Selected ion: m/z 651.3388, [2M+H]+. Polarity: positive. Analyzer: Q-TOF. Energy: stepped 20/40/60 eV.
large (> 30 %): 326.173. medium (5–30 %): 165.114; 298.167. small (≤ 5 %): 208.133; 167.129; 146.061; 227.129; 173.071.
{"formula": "C16H19N7O", "fragments": "326.173 C16H20N7O+; 165.114 C8H13N4+", "smiles": "CC(C)c1nnc2n1CCN(C(=O)Cn1nnc3ccccc31)C2"}
